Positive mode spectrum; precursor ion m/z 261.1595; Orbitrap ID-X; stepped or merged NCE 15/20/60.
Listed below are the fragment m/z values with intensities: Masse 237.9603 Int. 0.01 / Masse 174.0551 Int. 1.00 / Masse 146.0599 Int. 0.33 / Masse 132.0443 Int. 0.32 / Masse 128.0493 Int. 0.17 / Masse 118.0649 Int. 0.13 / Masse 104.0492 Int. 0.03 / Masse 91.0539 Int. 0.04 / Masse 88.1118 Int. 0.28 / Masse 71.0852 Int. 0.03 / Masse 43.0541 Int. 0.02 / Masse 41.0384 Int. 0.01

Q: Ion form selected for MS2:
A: [M+H]+
Q: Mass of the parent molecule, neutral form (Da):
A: 260.1525
Q: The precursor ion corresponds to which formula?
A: C15H21N2O2+
Q: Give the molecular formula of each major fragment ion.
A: 174.0551 C10H8NO2+, 146.0599 C9H8NO+, 128.0493 C9H6N+, 118.0649 C8H8N+, 88.1118 C5H14N+
Q: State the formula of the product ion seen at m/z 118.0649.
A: C8H8N+
Q: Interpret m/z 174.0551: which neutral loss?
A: C5H13N
Q: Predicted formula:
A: C15H20N2O2
Q: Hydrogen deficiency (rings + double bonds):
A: 7
Q: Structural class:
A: Indoles and derivatives / Indolyl carboxylic acids and derivatives
Q: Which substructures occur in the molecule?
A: carboxylic acid, secondary amine, benzene ring, indole
Q: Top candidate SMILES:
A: CC(C)CCNC(C(=O)O)c1c[nH]c2ccccc12
